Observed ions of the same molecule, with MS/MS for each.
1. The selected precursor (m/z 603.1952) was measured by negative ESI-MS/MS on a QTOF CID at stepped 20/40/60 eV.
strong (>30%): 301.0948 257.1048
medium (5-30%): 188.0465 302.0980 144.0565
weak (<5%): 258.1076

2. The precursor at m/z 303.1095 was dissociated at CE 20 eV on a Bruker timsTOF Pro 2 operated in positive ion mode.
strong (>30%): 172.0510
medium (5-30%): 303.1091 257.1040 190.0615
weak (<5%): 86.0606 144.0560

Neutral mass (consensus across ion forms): 302.1012 from 603.1952 as [2M-H]-, 302.1022 from 303.1095 as [M+H]+
formula: C14H14N4O4
fragments: from the [2M-H]- precursor, 301.0948 C14H13N4O4-, 257.1048 C13H13N4O2-, 144.0565 C8H6N3-
smiles: C1CN(C(=O)c2cccc(-c3ncn[nH]3)c2)C(C(=O)O)CO1
name: 4-[3-(1H-1,2,4-triazol-5-yl)benzoyl]morpholine-3-carboxylic acid
